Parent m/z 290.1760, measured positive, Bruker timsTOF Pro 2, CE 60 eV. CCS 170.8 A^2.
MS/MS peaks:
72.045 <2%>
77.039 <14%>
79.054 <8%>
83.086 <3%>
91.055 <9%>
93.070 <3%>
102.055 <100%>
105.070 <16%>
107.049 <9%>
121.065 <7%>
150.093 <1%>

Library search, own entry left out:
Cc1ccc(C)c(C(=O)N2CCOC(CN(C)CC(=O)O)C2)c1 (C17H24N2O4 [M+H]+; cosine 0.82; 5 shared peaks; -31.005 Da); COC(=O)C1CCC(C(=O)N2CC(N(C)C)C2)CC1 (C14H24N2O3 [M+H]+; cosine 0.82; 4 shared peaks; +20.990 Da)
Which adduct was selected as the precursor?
[M+H]+
Top-ranked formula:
C17H23NO3
What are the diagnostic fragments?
91.055 = benzyl/tropylium, 77.039 = phenyl
List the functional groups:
amide; benzene ring
Predicted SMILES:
C1(OCC(=O)N2CCOc3ccccc3C2)CCCCC1
